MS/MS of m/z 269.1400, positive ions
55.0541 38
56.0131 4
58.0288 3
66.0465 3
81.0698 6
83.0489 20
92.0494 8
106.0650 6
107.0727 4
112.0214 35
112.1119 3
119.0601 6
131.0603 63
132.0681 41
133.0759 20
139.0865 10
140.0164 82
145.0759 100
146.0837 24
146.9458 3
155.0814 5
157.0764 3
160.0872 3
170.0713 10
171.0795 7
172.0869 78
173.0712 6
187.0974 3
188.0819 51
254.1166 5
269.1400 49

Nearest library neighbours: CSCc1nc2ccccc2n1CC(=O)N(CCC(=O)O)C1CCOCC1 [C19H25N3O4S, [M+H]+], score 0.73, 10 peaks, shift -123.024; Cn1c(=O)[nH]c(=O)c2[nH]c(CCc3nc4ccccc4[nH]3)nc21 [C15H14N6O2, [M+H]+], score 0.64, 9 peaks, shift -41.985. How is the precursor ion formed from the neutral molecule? [M+H]+. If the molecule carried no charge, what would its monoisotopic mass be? 268.1324. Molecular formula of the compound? C15H16N4O. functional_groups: benzene ring, imidazole. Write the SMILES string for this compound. Cc1nc2ccccc2n1Cc1noc(C2(C)CC2)n1. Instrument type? Orbitrap ID-X. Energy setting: 45% (normalized).
